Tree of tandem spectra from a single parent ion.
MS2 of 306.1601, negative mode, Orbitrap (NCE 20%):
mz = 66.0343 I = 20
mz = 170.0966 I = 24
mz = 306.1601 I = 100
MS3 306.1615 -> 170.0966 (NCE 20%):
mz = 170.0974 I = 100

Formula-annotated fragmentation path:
C19H20N3O- -(C7H8N2O)-> C12H12N-
Adduct: [M-H]-
Formula: C19H21N3O
Smiles: c1cccn1CCNC(=O)c1cc(C(C)C)nc2ccccc12
